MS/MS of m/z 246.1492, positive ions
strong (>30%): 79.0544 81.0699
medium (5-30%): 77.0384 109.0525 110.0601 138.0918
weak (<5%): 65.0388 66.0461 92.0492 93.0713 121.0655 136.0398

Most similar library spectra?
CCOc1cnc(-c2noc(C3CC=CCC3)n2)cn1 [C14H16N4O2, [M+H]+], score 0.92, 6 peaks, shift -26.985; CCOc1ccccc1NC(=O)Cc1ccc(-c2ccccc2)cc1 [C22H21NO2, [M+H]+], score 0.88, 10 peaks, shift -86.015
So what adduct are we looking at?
[M+H]+
Composition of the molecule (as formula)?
C15H19NO2
Substructure-indicative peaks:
77.0384 = phenyl
Suggested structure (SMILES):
C1(C(=O)Nc2ccccc2OCC)CC=CCC1
Instrument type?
Bruker timsTOF Pro 2
Which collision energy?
40 eV
CCS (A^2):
155.1
